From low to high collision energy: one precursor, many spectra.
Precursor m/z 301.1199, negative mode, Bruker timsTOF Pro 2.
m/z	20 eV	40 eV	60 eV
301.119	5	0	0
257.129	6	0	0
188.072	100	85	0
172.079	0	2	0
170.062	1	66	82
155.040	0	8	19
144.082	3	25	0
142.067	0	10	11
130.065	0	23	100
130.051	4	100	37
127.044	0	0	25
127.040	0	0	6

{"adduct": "[M-H]-", "fragments": "170.062 C11H8NO-, 155.040 C10H5NO-, 144.082 C10H10N-, 142.067 C10H8N-, 130.065 C9H8N-, 130.051 C5H8NO3-, 127.044 C9H5N-", "formula": "C16H18N2O4", "smiles": "OC(=O)C1COCCN1C(=O)Cn1cc(C)c2ccccc21"}
